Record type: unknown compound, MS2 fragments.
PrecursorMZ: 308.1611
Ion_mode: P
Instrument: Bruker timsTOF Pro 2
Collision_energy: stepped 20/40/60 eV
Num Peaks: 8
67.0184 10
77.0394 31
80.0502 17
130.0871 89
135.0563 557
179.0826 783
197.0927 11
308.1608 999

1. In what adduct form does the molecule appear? [M+H]+
2. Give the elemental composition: C15H21N3O4
3. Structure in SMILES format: CC1Cc2c(C(=O)N3CC4(COCCO4)C3)n[nH]c2C(C)O1
